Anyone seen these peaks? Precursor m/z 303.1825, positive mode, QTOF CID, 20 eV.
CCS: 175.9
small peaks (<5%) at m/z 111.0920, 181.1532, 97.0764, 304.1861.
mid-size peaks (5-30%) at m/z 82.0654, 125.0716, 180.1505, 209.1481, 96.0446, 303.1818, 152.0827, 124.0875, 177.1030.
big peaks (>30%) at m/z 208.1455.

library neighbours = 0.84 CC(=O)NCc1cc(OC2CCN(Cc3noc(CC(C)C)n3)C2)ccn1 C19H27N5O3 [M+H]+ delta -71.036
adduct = [M+H]+
formula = C16H22N4O2
smiles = CC(C)Cc1noc(CN2CCC(Oc3ccncc3)C2)n1
